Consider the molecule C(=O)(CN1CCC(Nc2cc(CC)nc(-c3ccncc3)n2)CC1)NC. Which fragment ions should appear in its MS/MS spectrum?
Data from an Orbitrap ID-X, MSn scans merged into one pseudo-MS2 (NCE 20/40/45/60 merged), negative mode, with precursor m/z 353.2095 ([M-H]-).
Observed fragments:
mz,intensity
199.0990,100
184.0753,15
353.2093,8
40.0191,7
65.0144,4
145.0519,3
41.0143,2
294.1725,2
